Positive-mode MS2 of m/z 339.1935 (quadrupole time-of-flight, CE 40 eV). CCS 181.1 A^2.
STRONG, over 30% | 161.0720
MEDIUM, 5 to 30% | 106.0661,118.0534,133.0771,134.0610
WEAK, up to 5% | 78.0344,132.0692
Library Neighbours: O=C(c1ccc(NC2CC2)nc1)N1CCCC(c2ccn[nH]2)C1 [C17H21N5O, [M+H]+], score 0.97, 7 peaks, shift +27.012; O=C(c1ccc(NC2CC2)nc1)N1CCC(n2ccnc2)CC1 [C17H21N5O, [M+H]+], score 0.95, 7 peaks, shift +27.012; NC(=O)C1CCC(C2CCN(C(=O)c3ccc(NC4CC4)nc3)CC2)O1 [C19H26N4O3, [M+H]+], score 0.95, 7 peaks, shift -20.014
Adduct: [M+H]+
Formula: C18H22N6O
Fragments: 161.0720 C9H9N2O+; 133.0771 C8H9N2+; 118.0534 C7H6N2+
Smiles: c1cnnc(N2CCCN(C(=O)c3ccc(NC4CC4)nc3)CC2)c1
Name: N-cyclopropyl-5-[4-(pyridazin-3-yl)-1,4-diazepane-1-carbonyl]pyridin-2-amine
